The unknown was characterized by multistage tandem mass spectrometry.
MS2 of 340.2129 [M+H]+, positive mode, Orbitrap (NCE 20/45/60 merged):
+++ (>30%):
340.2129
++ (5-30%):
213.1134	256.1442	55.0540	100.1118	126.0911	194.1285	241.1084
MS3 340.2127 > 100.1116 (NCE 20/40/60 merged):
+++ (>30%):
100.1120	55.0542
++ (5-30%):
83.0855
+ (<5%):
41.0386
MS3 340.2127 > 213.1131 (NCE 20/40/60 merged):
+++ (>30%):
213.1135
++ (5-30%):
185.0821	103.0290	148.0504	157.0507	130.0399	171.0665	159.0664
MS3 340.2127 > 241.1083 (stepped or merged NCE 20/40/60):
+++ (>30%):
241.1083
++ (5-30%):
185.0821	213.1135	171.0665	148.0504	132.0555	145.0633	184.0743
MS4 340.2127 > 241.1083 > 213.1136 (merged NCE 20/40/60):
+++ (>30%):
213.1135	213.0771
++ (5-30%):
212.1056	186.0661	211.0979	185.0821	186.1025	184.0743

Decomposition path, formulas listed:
C19H26N5O+ -(C13H12N4O)-> C6H14N+
C19H26N5O+ -(C7H13NO)-> C12H13N4+
C19H26N5O+ -(C6H13N)-> C13H13N4O+ -(CO)-> C12H13N4+
Molecular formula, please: C19H25N5O
Give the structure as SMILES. n1cc(N2CCCC(C(=O)N3CCCC(C)C3)C2)cc2nccnc12
What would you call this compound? 3-(3-METHYLPIPERIDINE-1-CARBONYL)-1-{PYRIDO[2,3-B]PYRAZIN-7-YL}PIPERIDINE
